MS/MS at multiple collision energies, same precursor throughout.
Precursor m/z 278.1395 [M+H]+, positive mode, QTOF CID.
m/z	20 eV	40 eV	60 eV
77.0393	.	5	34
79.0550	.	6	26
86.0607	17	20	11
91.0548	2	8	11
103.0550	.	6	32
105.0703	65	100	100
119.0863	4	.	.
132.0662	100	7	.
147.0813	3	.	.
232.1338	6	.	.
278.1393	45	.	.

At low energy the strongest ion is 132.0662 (C5H10NO3+), but at high energy 105.0703 (C8H9+) outgrows it.
FORMULA	C15H19NO4
SMILES	CC(CC(=O)N1CCOC(C(=O)O)C1)c1ccccc1
NAME	4-(3-phenylbutanoyl)morpholine-2-carboxylic acid
